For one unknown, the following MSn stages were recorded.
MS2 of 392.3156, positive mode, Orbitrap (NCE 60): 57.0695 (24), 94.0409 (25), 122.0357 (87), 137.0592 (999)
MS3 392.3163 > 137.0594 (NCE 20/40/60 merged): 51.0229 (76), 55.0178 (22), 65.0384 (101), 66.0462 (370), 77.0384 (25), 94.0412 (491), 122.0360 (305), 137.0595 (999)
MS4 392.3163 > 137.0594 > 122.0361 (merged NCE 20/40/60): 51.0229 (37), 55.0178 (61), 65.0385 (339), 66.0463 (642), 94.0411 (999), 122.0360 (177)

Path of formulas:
C24H42NO3+ -(C16H33NO)-> C8H9O2+ -(CH3)-> C7H6O2+
{"adduct": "[M+H]+", "formula": "C24H41NO3", "class": "Benzenoids > Phenols", "name": "Palvanil", "smiles": "CCCCCCCCCCCCCCCC(=O)NCc1ccc(O)c(OC)c1"}
